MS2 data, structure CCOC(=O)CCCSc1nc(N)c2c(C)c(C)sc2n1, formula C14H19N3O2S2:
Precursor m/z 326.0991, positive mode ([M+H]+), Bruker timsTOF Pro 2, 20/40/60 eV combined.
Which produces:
[87.0452,33]
[115.0761,18]
[151.0333,15]
[153.0487,5]
[178.0443,11]
[195.0056,11]
[212.0321,63]
[237.0520,4]
[240.0634,16]
[252.0635,4]
[280.0578,53]
[326.0998,100]
CCS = 173.8
